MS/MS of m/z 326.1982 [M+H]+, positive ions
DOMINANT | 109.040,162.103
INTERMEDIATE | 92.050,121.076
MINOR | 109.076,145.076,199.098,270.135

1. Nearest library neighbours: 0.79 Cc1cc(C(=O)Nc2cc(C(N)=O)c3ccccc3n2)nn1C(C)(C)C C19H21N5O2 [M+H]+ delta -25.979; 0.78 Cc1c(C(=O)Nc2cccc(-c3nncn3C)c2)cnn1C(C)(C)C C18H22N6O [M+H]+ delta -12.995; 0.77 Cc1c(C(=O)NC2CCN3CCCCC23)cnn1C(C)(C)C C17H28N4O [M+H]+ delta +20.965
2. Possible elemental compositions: C10H25ClFN9 (+1.2 ppm), C18H23N5O (+2.0 ppm), C17H27NO5 (+6.2 ppm), C15H29F2NO2S (+6.8 ppm), C11H28N5O4P (+9.3 ppm); 21 CHNOPSFCl formulas within 10 ppm
3. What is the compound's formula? C18H23N5O
4. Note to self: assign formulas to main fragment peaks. 162.103 C9H12N3+; 121.076 C7H9N2+; 109.076 C6H9N2+; 109.040 C5H5N2O+; 92.050 C6H6N+
5. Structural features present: amide, nitrile, pyridine, pyrazole
6. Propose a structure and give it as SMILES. Cc1cc(C(=O)N(CCC#N)Cc2ccccn2)nn1C(C)(C)C
7. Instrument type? Bruker timsTOF Pro 2
8. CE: 40 eV
9. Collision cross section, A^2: 178.6
